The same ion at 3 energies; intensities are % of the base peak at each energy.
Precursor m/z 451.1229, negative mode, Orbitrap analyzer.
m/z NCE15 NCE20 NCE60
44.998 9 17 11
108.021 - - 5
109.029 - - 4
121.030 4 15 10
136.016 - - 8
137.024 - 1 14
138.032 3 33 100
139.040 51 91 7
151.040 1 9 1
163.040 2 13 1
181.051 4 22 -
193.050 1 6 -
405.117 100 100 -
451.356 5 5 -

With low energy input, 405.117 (C20H21O9-) is the prominent product ion; with high energy input, 138.032 (C7H6O3-) is.
1. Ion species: [M+HCOO]-
2. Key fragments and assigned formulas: 405.117 C20H21O9-, 181.051 C9H9O4-, 163.040 C9H7O3-, 139.040 C7H7O3-, 138.032 C7H6O3-, 137.024 C7H5O3-, 121.030 C7H5O2-, 44.998 CHO2-
3. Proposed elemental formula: C20H22O9
4. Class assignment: Organooxygen compounds / Carbohydrates and carbohydrate conjugates
5. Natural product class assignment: Shikimates and Phenylpropanoids > Phenolic acids (C6-C1) > Simple phenolic acids
6. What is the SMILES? O=C(OCC1OC(Oc2ccc(O)cc2CO)C(O)C(O)C1O)c1ccccc1
7. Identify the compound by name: Nigracin
